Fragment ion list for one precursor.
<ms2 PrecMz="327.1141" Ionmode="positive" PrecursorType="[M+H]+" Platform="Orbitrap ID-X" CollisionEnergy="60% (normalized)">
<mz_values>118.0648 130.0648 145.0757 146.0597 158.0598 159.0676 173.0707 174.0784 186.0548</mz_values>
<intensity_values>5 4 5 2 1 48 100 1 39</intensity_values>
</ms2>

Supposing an [M+H]+ ion, M works out to 327.1141 - 1.0073 = 326.1068 Da.
Searched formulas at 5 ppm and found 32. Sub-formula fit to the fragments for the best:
C18H15FN2O3 +0.5 ppm, 100%
C8H13F3N8O3 +1.7 ppm, 100%
C21H14N2O2 +4.0 ppm, 100%
While C18H15FN2O3 and C21H14N2O2 explain an equal share of the peaks, the assignment goes to C18H15FN2O3 (+0.5 ppm, RDBE 12).
Subformula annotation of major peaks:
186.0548 C11H8NO2+, loss of C7H8FNO
173.0707 C10H9N2O+, loss of C8H7FO2
159.0676 C10H9NO+, loss of C8H7FNO2
145.0757 C9H9N2+, loss of C9H7FO3
130.0648 C9H8N+, loss of C9H8FNO3
118.0648 C8H8N+, loss of C10H8FNO3
Proposed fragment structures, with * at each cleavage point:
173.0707 *NCc1ccnc(-c2ccco2)c1
159.0676 *Cc1ccnc(-c2ccco2)c1
Confirmed: O=C(COc1ccc(F)cc1)NCc1ccnc(-c2ccco2)c1 (C18H15FN2O3).
